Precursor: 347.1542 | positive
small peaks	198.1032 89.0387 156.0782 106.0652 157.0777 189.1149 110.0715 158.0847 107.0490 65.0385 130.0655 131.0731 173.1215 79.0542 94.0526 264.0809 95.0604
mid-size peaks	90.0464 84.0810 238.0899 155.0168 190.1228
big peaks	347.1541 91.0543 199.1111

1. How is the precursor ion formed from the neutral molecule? [M+H]+
2. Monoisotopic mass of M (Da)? 346.1463
3. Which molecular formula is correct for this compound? C17H22N4O2S
4. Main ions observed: 91.0543 C7H7+; 90.0464 C7H6+; 84.0810 C5H10N+
5. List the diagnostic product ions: 91.0543 = benzyl/tropylium; 84.0810 = tetrahydropyridinium (piperidine type)
6. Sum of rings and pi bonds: 9
7. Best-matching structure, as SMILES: Cc1nccc(NCc2cccc(S(=O)(=O)N3CCCCC3)c2)n1
8. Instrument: Bruker timsTOF Pro 2
9. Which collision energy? 20/40/60 eV combined
10. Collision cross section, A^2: 187.2
